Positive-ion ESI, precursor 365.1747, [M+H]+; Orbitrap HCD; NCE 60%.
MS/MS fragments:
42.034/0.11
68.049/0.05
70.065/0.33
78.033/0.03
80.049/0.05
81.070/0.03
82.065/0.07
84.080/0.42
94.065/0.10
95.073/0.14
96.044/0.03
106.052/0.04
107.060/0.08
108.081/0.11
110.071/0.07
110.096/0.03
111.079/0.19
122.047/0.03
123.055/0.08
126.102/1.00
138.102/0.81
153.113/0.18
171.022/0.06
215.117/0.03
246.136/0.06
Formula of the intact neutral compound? C16H24N6O2S. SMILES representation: c1(C(C)C)nnc(CNc2ccc(S(=O)(=O)N3CCCC3)cn2)n1C. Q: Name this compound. N-{[4-methyl-5-(propan-2-yl)-4H-1,2,4-triazol-3-yl]methyl}-5-(pyrrolidine-1-sulfonyl)pyridin-2-amine.
